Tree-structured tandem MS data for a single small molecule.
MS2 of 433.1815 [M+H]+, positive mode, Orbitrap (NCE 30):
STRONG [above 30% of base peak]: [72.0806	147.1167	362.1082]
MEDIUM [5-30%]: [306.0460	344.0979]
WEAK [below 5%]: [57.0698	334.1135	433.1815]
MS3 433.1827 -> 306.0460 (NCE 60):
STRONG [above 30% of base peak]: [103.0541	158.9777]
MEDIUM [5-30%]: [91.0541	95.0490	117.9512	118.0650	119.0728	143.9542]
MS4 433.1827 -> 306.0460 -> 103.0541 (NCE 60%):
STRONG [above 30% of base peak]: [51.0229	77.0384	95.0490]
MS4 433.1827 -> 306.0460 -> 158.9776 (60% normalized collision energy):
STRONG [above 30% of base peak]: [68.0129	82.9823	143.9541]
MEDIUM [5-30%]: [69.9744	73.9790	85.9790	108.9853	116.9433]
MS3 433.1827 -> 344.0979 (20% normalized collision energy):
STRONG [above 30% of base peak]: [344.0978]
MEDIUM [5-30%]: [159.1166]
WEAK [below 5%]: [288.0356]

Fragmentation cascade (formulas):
C22H30ClN4OS+ -(C8H17N)-> C14H13ClN3OS+ -(C9H9NO)-> C5H4ClN2S+
C22H30ClN4OS+ -(C4H11NO)-> C18H19ClN3S+
1. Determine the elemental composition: C22H29ClN4OS
2. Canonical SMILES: CSc1ncc(Cl)c(C(=O)NCC(c2ccc(C(C)(C)C)cc2)N2CCCC2)n1
